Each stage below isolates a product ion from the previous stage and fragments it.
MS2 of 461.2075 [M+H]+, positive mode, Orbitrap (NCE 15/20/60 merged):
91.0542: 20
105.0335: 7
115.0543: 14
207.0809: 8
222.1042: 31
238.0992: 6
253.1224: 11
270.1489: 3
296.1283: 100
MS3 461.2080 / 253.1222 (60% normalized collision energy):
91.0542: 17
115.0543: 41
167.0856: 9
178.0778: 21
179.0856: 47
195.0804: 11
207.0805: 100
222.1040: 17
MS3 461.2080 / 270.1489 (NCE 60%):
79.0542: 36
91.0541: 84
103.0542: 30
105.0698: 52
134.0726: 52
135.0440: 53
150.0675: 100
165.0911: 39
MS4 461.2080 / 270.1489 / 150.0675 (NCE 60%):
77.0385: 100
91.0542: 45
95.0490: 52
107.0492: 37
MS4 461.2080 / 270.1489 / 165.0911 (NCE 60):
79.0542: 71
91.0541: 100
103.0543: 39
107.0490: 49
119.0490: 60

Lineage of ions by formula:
C27H29N2O5+, minus C10H12N2O3 gives C17H17O2+
C27H29N2O5+, minus C10H9NO3 gives C17H20NO2+, minus C8H10N gives C9H10O2+
C27H29N2O5+, minus C10H9NO3 gives C17H20NO2+, minus C7H7N gives C10H13O2+
1. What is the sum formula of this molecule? C27H28N2O5
2. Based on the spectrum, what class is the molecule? Organic acids and derivatives > Carboxylic acids and derivatives
3. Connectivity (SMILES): COc1cc2c(cc1OC)C(c1ccccc1)N(C(=O)NC(Cc1ccccc1)C(=O)O)CC2
